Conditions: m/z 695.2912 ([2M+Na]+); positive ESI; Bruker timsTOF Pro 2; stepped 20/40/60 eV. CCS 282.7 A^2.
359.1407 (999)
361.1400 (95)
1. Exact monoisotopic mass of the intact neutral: 336.1508
2. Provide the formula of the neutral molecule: C17H24N2O3S
